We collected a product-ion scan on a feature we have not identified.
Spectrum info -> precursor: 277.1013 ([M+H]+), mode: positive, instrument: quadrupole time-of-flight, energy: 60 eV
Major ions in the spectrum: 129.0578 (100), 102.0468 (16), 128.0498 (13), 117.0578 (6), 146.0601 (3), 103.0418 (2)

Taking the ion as [M+H]+, the neutral mass is 277.1013 - 1.0073 = 276.0940 Da.
Within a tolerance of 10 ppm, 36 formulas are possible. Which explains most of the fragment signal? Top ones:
C12H10F2N6 +1.9 ppm, 100%
C9H11F3N6O -2.2 ppm, 91%
C14H16N2O2S +2.8 ppm, 100%
C11H15ClF2N4 -4.7 ppm, 91%
C7H13FN8OS +8.4 ppm, 100%
Both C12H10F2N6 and C14H16N2O2S rationalize the MS/MS pattern to the same extent, and the correct formula is C14H16N2O2S (+2.8 ppm, RDBE 8).
My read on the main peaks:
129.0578 C9H7N+, loss of C5H10NO2S
128.0498 C9H6N+, loss of C5H11NO2S
What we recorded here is N-(3-methylcyclobutyl)isoquinoline-8-sulfonamide, with formula C14H16N2O2S and SMILES c1nccc2cccc(S(=O)(=O)NC3CC(C)C3)c12.
